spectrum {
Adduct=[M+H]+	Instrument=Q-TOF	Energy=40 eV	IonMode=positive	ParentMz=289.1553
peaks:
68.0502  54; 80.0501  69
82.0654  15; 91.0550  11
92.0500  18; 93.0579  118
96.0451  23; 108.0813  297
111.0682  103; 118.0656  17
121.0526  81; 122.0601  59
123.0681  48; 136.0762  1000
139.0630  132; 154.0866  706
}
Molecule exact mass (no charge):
288.1474
Which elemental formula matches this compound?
C16H20N2O3
Write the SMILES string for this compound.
COc1cc(NC(=O)c2cc[nH]c2C(C)C)cc(OC)c1
